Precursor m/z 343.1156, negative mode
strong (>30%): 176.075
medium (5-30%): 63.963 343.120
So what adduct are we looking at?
[M-H]-
Candidate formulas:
C15H24N2O3S2 (+0.1 ppm), C13H29O4PS2 (-4.7 ppm), C18H18ClFN4 (+7.2 ppm), C17H22F2O3S (-8.4 ppm), C13H13FN10O (-8.4 ppm); 79 CHNOPSFCl formulas within 10 ppm
Anyone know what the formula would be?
C15H24N2O3S2
Major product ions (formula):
176.075 C7H14NO2S-, 63.963 O2S-
Structure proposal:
CC(Cc1cccs1)NC(=O)N1CCC(C)(C)S(=O)(=O)CC1
Which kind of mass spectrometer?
Bruker timsTOF Pro 2
Energy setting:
20/40/60 eV combined
CCS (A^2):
178.3
